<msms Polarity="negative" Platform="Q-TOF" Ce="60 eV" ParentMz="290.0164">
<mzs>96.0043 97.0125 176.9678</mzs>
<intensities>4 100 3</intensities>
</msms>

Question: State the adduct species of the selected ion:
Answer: [M-H]-
Question: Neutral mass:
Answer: 291.0235
Question: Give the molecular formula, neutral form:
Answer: C10H13NO5S2
Question: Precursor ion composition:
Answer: C10H12NO5S2-
Question: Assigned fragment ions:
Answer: 97.0125 C5H5S-, 96.0043 C5H4S-
Question: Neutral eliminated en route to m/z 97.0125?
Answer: C5H7NO5S
Question: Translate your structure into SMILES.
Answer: Cc1ccc(S(=O)(=O)N2CCOCC2C(=O)O)s1
